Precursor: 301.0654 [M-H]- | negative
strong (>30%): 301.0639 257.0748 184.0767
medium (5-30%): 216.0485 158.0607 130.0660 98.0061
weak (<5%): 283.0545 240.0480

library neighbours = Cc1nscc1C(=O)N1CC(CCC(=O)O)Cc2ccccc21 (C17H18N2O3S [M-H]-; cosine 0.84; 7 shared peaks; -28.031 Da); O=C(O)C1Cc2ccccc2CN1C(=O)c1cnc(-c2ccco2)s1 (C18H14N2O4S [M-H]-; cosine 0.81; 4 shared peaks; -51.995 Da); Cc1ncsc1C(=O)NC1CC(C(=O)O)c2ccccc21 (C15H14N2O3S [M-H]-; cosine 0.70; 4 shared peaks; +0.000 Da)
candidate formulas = C9H13F3N2O6 (+0.3 ppm), C7H16ClFN6O2S (-0.4 ppm), C15H14N2O3S (+0.5 ppm), C12H21ClF2S2 (-4.8 ppm), C15H11FN2O4 (+7.9 ppm); 60 CHNOPSFCl formulas within 10 ppm
formula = C15H14N2O3S
fragments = 257.0748 C14H13N2OS-, 158.0607 C10H8NO-, 98.0061 C4H4NS-
rdbe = 10
name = 2-(3-methyl-1,2-thiazole-4-carbonyl)-1,2,3,4-tetrahydroisoquinoline-3-carboxylic acid
smiles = Cc1nscc1C(=O)N1Cc2ccccc2CC1C(=O)O
instrument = Bruker timsTOF Pro 2
collision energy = 20 eV
ccs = 179.6
